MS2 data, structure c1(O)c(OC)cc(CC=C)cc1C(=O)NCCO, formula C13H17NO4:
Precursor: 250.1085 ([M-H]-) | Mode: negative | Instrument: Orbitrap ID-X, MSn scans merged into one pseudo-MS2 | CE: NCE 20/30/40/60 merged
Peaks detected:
strong (>30%): 149.0606 218.0816 235.0843 250.1077
medium (5-30%): 108.0216 148.0529 177.0429 217.0740
